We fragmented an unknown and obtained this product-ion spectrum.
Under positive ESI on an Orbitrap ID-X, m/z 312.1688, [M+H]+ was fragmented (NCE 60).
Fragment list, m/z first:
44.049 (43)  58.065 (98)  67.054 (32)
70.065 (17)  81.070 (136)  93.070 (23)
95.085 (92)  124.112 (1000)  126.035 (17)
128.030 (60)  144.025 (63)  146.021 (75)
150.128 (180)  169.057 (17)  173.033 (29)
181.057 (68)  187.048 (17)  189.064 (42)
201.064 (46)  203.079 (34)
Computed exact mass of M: 311.1609. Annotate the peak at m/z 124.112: C8H14N+. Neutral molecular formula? C16H20F3N3. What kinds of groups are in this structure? tertiary amine, aniline nitrogen, pyridine, pyrrolidine, trifluoromethyl. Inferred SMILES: FC(F)(F)c1cccnc1N1CC(N2CC3CCCC3C2)C1.
